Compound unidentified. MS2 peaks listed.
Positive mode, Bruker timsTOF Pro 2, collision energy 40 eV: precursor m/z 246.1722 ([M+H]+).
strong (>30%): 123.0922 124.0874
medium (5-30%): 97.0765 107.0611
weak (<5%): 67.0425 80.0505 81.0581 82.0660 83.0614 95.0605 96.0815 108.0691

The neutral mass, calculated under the [M+H]+ assumption, is 246.1722 - 1.0073 = 245.1649 Da.
Mass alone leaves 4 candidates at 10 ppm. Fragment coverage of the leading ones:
C10H20FN5O -1.1 ppm, 97%
C13H19N5 +3.6 ppm, 100%
C12H23NO4 +9.0 ppm, 37%
Fragment-based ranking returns C13H19N5; error = +3.6 ppm, RDBE = 7.
Observed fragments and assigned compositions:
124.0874 C6H10N3+, loss of C7H10N2
123.0922 C7H11N2+, loss of C6H9N3
107.0611 C6H7N2+, loss of C7H13N3
97.0765 C5H9N2+, loss of C8H11N3
83.0614 C4H7N2+, loss of C9H13N3
80.0505 C5H6N+, loss of C8H14N4
Fragment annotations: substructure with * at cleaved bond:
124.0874 *Nc1nc(C)cnc1C
123.0922 *C(C)c1cnn(C)c1C
107.0611 *c1nc(C)cnc1C
97.0765 *c1cnn(C)c1C
The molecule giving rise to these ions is Cc1c(C(C)Nc2nc(C)cnc2C)cnn1C (C13H19N5).
